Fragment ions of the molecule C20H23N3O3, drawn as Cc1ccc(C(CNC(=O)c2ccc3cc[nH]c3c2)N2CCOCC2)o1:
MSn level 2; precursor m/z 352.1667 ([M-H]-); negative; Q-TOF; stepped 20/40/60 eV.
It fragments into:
- 30-100%: 352.1669 [C20H22N3O3-] 171.0570 [C10H7N2O-]
- 5-30%: 115.0429 [C8H5N-] 159.0565 [C9H7N2O-]
- 0-5%: 114.0351 [C8H4N-]
CCS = 194.1
